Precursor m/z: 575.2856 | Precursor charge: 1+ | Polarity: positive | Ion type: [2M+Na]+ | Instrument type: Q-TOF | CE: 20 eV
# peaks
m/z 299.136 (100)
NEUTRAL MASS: 276.1474
FORMULA: C15H20N2O3
